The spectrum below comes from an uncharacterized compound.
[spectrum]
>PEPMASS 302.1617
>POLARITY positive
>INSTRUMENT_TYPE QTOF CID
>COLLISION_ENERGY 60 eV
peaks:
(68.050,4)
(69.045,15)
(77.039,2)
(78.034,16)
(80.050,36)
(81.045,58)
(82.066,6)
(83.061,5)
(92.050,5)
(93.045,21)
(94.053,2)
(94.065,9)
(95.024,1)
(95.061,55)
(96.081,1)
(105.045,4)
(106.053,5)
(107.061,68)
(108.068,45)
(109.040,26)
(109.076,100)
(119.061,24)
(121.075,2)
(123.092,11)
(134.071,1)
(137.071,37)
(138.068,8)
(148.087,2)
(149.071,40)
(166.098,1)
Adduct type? [M+H]+. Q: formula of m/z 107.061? C6H7N2+. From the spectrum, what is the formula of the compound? C15H19N5O2. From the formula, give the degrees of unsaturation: 9. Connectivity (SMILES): Cn1nc(C(=O)NC2(c3ncc[nH]3)CCOC2)cc1C1CC1.
